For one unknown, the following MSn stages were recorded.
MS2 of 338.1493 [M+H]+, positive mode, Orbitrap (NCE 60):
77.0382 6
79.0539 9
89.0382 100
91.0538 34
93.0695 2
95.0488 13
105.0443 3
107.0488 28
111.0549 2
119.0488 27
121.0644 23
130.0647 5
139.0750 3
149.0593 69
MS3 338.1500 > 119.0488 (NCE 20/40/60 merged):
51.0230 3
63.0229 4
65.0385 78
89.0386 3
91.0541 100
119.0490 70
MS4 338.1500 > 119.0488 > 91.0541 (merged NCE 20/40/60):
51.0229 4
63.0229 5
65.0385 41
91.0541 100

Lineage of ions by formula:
C19H20N3O3+ -(C11H13N3O2)-> C8H7O+ -(CO)-> C7H7+
{"formula": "C19H19N3O3", "smiles": "O=c1nc(CN(C)C(=O)c2cccc(COC)c2)[nH]c2ccccc12"}
